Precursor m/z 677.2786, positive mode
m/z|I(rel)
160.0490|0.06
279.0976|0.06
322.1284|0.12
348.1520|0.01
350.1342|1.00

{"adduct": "[2M+Na]+", "formula": "C15H17N7O2", "fragments": "350.1342 C15H17N7NaO2+, 160.0490 C6H7N3NaO+", "groups": "amide, methoxy, benzene ring, pyrazole", "smiles": "COc1ccc(-n2nc(C(=O)NCc3nnn(C)n3)cc2C)cc1", "instrument": "Bruker timsTOF Pro 2", "collision_energy": "40 eV", "ccs": "248.6"}
